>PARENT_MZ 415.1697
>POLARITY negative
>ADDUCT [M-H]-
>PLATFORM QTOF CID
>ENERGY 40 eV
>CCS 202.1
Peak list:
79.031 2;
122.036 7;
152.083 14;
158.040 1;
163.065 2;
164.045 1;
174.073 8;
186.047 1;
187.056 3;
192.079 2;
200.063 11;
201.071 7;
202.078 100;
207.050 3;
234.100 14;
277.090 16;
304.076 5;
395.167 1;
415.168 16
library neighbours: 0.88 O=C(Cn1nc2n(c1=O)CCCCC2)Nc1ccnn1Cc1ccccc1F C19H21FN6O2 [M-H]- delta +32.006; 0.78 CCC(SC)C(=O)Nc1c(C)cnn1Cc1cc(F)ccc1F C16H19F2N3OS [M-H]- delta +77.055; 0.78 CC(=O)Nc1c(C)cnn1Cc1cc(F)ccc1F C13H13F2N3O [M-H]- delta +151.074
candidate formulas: C20H22F2N6O2 (-0.6 ppm), C15H25F5N6S (-2.8 ppm), C20H27F3N2O2S (+5.9 ppm), C27H28O2S (-9.7 ppm); 140 CHNOPSFCl formulas within 10 ppm
formula: C20H22F2N6O2
fragments: 202.078 C11H9FN3-; 200.063 C11H7FN3-; 174.073 C11H9FN-; 152.083 C7H10N3O-; 122.036 C5H4N3O-
groups: amide; benzene ring; pyrazole; aryl fluoride
smiles: Cc1cnn(Cc2cc(F)ccc2F)c1NC(=O)Cn1nc2n(c1=O)CCCCC2
